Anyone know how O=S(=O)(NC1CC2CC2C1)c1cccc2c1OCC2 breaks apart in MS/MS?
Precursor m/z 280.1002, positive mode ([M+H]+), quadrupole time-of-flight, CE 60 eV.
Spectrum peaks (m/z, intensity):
mass  Int.  Ion
65.0386  2  C5H5+
77.0395  15  C6H5+
79.0548  20  C6H7+
81.0706  19  C6H9+
91.0548  100  C7H7+
107.0510  2
119.0492  6  C8H7O+
